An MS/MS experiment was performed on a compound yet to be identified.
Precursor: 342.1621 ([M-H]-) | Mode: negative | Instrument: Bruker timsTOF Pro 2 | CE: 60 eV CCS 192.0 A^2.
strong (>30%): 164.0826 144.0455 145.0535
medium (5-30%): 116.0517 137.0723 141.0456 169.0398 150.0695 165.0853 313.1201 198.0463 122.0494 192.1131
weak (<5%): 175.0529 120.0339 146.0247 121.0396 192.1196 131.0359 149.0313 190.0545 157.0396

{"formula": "C19H22FN3O2", "smiles": "Cc1c(NC(=O)C2CCN(C3CC3)CC2)noc1-c1ccccc1F"}
